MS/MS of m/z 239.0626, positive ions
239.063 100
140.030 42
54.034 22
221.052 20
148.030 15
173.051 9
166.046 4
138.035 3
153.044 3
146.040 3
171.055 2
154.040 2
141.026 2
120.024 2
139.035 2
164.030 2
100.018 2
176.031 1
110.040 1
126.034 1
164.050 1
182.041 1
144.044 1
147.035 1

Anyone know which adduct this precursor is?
[M+H]+
Empirical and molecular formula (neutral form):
C11H8F2N2O2
Assign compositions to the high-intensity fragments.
221.052 C11H7F2N2O+, 173.051 C10H6FN2+
Structure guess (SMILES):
Cc1cn(-c2c(F)cccc2F)nc1C(=O)O
Which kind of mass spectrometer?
Orbitrap ID-X
CE:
NCE 20/60 merged
